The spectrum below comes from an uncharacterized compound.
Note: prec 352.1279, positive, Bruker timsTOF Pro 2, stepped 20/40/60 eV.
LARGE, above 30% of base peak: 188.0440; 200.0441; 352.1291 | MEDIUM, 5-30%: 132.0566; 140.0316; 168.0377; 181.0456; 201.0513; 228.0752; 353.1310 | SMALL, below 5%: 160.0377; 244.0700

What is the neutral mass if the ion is [M+H]+? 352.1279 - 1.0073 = 351.1206 Da.
Of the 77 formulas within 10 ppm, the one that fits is C17H16F3N3O2 (+3.3 ppm, RDBE 10).
Given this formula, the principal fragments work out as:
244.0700 C10H9F3N3O+, loss of C7H8O
228.0752 C10H9F3N3+, loss of C7H8O2
200.0441 C8H5F3N3+, loss of C9H12O2
188.0440 C7H5F3N3+, loss of C10H12O2
Fragment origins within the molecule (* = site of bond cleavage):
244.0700 *CC(O)Cn1nc(C(F)(F)F)c2cnccc21
228.0752 *CC(*)Cn1nc(C(F)(F)F)c2cnccc21
200.0441 *Cn1nc(C(F)(F)F)c2cnccc21
188.0440 *n1nc(C(F)(F)F)c2cnccc21
The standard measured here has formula C17H16F3N3O2 and structure c1ccc(OCC(O)Cn2nc(C(F)(F)F)c3cnccc32)cc1C.
